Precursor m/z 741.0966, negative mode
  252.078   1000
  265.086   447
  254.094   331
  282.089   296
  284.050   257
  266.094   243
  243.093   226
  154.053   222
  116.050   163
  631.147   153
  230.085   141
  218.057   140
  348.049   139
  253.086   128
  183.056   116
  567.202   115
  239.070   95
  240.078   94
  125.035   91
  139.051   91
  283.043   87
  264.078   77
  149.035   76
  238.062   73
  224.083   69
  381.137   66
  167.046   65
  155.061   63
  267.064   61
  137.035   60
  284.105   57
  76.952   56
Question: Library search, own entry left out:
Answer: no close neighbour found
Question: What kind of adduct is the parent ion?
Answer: [M+HCOO]-
Question: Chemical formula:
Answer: C30H28N6O6S4
Question: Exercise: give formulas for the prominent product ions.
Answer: 631.147 C30H27N6O6S2-; 567.202 C30H27N6O6-; 266.094 C15H12N3O2-; 264.078 C15H10N3O2-; 254.094 C14H12N3O2-; 243.093 C17H11N2-
Question: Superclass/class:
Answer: Organoheterocyclic compounds > Indoles and derivatives
Question: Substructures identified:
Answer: lactam, alcohol, aniline nitrogen, benzene ring, piperazine, pyrrolidine
Question: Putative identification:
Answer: Chaetocin
Question: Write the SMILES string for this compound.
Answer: CN1C(=O)C23CC4(C56CC78SSC(CO)(C(=O)N7C5Nc5ccccc56)N(C)C8=O)c5ccccc5NC4N2C(=O)C1(CO)SS3
Question: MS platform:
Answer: Orbitrap ID-X, MSn scans merged into one pseudo-MS2
Question: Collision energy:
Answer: merged NCE 15/20/40/60
